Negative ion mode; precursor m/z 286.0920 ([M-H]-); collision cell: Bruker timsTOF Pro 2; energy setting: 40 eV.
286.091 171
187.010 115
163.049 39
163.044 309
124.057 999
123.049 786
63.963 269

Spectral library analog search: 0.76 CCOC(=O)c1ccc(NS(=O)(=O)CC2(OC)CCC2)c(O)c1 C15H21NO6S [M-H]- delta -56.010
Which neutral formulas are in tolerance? C11H12F3N5O (-0.4 ppm), C13H18FNO3S (+0.5 ppm), C11H20F3NS2 (+1.2 ppm); 31 CHNOPSFCl formulas within 10 ppm
Empirical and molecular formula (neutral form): C13H18FNO3S
Formula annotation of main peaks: 187.010 C7H6FNO2S-; 163.044 C6H11O3S-; 124.057 C7H7FN-; 123.049 C4H11O2S-; 63.963 O2S-
Number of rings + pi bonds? 5
Any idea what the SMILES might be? C1(CS(=O)(=O)Nc2ccc(F)cc2C)CCCCO1
